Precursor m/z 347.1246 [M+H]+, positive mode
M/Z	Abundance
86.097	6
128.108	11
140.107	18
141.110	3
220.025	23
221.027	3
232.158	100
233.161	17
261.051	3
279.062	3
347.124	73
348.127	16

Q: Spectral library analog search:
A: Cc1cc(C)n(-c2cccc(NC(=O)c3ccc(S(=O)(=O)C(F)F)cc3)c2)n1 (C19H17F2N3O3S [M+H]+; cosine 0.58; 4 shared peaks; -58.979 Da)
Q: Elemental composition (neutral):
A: C15H20F2N2O3S
Q: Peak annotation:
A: 279.062 C10H13F2N2O3S+, 220.025 C8H8F2NO2S+, 140.107 C8H14NO+, 128.108 C7H14NO+, 86.097 C5H12N+
Q: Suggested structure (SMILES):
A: O=C(CCNc1ccccc1S(=O)(=O)C(F)F)NC1CCCC1
Q: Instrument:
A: Bruker timsTOF Pro 2
Q: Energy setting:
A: 20 eV
Q: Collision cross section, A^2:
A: 180.6
